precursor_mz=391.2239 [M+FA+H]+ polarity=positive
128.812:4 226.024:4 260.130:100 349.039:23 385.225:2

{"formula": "C20H28N2O3", "precursor_ion": "C21H31N2O5+", "fragments": "260.130 C15H18NO3+", "smiles": "O=C(CCc1cccc2c1OCO2)N1CCCC1CN1CCCCC1", "instrument": "Bruker timsTOF Pro 2", "collision_energy": "40 eV", "ccs": "186.7"}
